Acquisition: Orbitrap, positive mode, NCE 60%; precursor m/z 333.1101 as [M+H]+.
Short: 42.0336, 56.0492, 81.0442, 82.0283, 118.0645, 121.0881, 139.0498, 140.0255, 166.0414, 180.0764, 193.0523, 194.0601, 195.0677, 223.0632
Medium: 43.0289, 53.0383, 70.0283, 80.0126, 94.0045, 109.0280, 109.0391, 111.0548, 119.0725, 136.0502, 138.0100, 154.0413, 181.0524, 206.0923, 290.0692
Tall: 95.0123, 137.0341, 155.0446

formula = C16H17ClN4O2
smiles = Cn1nc(C(=O)N2CCN(c3ccccc3Cl)CC2)ccc1=O
